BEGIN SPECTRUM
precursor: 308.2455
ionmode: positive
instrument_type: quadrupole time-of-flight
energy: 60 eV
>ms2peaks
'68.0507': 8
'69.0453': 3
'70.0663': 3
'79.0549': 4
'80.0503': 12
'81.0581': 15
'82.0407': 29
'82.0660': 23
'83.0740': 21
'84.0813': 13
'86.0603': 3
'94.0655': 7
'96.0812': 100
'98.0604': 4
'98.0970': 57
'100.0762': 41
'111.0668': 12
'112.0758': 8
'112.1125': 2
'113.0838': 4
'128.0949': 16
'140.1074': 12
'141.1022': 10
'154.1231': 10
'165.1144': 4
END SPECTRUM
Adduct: [M+H]+
Neutral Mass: 307.2372
Candidate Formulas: C13H30FN5O2 (-0.4 ppm), C14H34N3O2P (-2.1 ppm), C15H34ClN3O (-2.7 ppm), C16H29N5O (+3.3 ppm), C13H33N5OS (-7.7 ppm); 6 CHNOPSFCl formulas within 10 ppm
Formula: C16H29N5O
Name: 4-{1-[(1-tert-butyl-1H-1,2,4-triazol-5-yl)methyl]-4-methylpyrrolidin-3-yl}morpholine
Smiles: CC1CN(Cc2ncnn2C(C)(C)C)CC1N1CCOCC1
